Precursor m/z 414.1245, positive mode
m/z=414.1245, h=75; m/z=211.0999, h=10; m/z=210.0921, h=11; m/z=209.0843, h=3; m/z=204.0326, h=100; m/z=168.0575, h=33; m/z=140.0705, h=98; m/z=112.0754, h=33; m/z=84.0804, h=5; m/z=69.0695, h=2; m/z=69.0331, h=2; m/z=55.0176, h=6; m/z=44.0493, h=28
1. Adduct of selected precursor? [M+H]+
2. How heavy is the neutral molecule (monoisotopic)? 413.1176
3. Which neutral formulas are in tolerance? C14H14F3N9O3 (+0.1 ppm), C20H15N9S (+0.3 ppm), C18H24ClN3O4S (-0.9 ppm); 97 CHNOPSFCl formulas within 5 ppm
4. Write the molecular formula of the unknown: C18H24ClN3O4S
5. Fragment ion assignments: 204.0326 C7H10NO4S+, 168.0575 C9H11ClN+, 140.0705 C7H10NO2+
6. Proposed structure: Cc1ccc(Cl)cc1N1CCN(S(=O)(=O)CCN2C(=O)CCCC2=O)CC1
7. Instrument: Orbitrap ID-X
8. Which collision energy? stepped or merged NCE 20/30/60
